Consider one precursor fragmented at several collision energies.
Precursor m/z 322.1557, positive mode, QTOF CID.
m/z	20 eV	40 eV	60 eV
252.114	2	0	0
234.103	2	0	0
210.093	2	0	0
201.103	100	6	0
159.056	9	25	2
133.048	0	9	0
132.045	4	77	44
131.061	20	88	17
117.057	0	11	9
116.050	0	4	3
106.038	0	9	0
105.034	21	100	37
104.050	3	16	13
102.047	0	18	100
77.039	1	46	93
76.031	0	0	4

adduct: [M+H]+
formula: C19H19N3O2
smiles: CCCc1nc(C(NC(=O)c2ccccc2)c2ccccc2)no1
